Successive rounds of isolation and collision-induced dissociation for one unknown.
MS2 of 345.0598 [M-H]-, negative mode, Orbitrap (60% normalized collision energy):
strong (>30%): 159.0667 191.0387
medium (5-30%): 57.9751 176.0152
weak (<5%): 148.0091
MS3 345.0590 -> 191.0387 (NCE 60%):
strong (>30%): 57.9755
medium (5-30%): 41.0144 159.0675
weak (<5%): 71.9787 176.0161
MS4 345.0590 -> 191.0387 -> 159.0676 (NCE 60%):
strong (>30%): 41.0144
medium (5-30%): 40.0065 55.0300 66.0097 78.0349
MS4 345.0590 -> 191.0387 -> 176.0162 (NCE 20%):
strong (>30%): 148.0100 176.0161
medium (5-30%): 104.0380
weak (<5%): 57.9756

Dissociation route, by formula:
C14H13N6OS2- -(C6H6N2OS)-> C8H7N4S- -(S)-> C8H7N4-
C14H13N6OS2- -(C6H6N2OS)-> C8H7N4S- -(CH3)-> C7H4N4S-
{"formula": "C14H14N6OS2", "smiles": "CC(=O)Nc1nc(CSc2nnc(-c3ccncc3)n2C)cs1"}
